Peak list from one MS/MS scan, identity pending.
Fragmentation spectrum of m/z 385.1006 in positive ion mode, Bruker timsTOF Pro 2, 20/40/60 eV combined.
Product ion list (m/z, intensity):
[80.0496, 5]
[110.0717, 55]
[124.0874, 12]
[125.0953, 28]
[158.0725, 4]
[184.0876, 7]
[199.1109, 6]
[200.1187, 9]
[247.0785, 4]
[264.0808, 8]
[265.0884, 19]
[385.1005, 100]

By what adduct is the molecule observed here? [M+H]+. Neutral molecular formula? C15H20N4O4S2. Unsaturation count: 8. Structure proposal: CC(C)c1cc(NS(=O)(=O)c2ccc(S(=O)(=O)NC3CC3)cc2)[nH]n1.
